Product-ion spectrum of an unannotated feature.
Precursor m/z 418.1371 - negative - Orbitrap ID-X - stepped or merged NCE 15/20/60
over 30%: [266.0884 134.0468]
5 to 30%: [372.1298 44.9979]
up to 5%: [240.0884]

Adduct [M+HCOO]- -> M = 418.1371 - 44.9982 = 373.1389 Da
Neutral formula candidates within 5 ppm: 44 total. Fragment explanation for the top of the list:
C13H15F4N9 +0.7 ppm, 100%
C17H19N5O5 +0.7 ppm, 100%
C14H20FN5O6 -2.3 ppm, 100%
C10H16F5N9O -2.4 ppm, 100%
C11H20N9O4P +3.5 ppm, 100%
Tie-break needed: C17H19N5O5 = C13H15F4N9 on fragment coverage. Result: C17H19N5O5 (+0.7 ppm, RDBE 11).
Diagnostic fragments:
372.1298 C17H18N5O5-, loss of formic acid from the adduct (CH2O2)
266.0884 C10H12N5O4-, loss of C8H8O3
240.0884 C12H10N5O-, loss of C6H10O6
134.0468 C5H4N5-, loss of C13H16O7; deprotonated adenine
Rough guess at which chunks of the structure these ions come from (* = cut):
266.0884 *Nc1ncnc2c1ncn2C1OC(CO)C(O)C1O
240.0884 *n1cnc2c(NCc3ccc(O)cc3)ncnc21
134.0468 *Nc1ncnc2c1ncn2*
Identification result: N6-(4-Hydroxybenzyl)-adenosine (C17H19N5O5) with SMILES OCC1OC(n2cnc3c(NCc4ccc(O)cc4)ncnc32)C(O)C1O.
NPClassifier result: Carbohydrates / Nucleosides
